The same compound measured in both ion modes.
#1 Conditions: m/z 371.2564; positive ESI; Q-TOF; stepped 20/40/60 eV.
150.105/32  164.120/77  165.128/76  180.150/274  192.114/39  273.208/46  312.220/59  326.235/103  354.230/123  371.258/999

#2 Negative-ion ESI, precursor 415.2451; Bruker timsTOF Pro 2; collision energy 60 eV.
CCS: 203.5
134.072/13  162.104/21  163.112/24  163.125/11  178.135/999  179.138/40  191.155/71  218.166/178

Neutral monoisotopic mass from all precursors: 370.2491 from 371.2564 as [M+H]+, 370.2469 from 415.2451 as [M+HCOO]-.
{"formula": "C20H30N6O", "fragments": "from the [M+H]+ precursor, 354.230 C20H28N5O+, 326.235 C19H28N5+, 312.220 C18H26N5+, 180.150 C10H18N3+, 164.120 C9H14N3+", "name": "(5R,6S)-5-{[2,6-bis(propan-2-yl)pyrimidin-4-yl]amino}-6-(1-ethyl-1H-pyrazol-4-yl)piperidin-2-one", "smiles": "CCn1cc(C2NC(=O)CCC2Nc2cc(C(C)C)nc(C(C)C)n2)cn1"}
